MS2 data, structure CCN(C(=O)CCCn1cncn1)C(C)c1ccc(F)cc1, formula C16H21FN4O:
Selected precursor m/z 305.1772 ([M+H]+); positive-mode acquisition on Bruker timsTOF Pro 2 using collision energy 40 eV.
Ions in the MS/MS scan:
72.0447 : 17 "C3H6NO+"
77.0387 : 4 "C6H5+"
103.0549 : 46
114.0922 : 100 "C6H12NO+"
123.0613 : 98 "C8H8F+"
